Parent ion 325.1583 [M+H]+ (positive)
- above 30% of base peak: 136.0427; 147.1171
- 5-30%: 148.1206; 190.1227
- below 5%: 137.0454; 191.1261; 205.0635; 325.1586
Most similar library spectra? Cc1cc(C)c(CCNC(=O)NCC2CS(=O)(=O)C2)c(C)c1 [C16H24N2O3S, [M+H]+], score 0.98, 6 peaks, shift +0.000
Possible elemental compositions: C16H24N2O3S (+0.8 ppm), C10H25N6O2PS (+4.0 ppm), C13H22F2N2O5 (+4.2 ppm), C9H21FN8O2S (+5.6 ppm); 39 CHNOPSFCl formulas within 10 ppm
Molecular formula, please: C16H24N2O3S
Annotate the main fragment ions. 190.1227 C12H16NO+, 147.1171 C11H15+, 136.0427 C4H10NO2S+
Canonical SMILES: O=S1(=O)CCN(C(=O)NCCc2c(C)cc(C)cc2C)CC1
Instrument: Bruker timsTOF Pro 2
Which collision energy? 20 eV
CCS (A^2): 174.7
